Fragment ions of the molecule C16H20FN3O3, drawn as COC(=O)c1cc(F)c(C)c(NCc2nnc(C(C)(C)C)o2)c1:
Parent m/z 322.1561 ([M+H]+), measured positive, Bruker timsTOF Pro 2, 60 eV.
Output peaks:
83.031	20
109.046	82
116.050	5
134.041	25
136.056	32
151.067	4
164.051	100
CCS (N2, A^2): 178.1
